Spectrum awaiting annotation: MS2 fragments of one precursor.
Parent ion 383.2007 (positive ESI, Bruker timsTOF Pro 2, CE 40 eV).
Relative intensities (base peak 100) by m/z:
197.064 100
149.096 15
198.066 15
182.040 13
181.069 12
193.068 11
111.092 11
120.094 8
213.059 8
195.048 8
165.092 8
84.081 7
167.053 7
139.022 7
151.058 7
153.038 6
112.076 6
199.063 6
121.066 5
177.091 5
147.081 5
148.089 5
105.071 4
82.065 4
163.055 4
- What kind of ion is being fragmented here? [M+H]+
- Which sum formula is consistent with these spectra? C19H30N2O4S
- Functional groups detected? amide; sulfonamide; benzene ring; piperidine
- Structure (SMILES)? CCCOc1cc(C)c(C(C)C)cc1S(=O)(=O)N1CCC(C(N)=O)CC1
- Which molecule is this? 1-[4-methyl-5-(propan-2-yl)-2-propoxybenzenesulfonyl]piperidine-4-carboxamide
